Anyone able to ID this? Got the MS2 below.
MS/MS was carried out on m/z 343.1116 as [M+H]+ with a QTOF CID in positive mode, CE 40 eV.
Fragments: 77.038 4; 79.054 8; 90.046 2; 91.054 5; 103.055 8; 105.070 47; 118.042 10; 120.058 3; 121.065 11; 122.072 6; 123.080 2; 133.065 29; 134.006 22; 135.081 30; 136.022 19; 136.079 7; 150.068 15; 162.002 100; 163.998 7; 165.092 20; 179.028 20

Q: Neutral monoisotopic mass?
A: 342.1038
Q: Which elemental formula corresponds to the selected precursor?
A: C18H19N2O3S+
Q: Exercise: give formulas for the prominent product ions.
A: 162.002 C8H4NOS+; 135.081 C9H11O+; 134.006 C7H4NS+; 133.065 C9H9O+; 105.070 C8H9+
Q: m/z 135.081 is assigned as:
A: C9H11O+
Q: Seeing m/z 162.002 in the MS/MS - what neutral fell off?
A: C10H15NO2
Q: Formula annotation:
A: C18H18N2O3S
Q: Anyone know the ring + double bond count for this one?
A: 11
Q: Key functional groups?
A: amide; methoxy; benzene ring; thiazole
Q: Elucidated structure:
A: COCC(NC(=O)c1ccc2ncsc2c1)c1cccc(OC)c1
